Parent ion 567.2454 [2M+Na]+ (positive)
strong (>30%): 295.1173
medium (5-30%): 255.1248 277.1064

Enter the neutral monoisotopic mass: 272.1273. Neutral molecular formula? C14H16N4O2. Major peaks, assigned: 295.1173 C14H16N4NaO2+, 277.1064 C14H14N4NaO+, 255.1248 C14H15N4O+. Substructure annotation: amide, phenol, benzene ring. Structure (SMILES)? CC1CCN(C(=O)c2ncn(C)n2)c2c(O)cccc21. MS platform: Bruker timsTOF Pro 2. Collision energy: 40 eV. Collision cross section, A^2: 237.6.
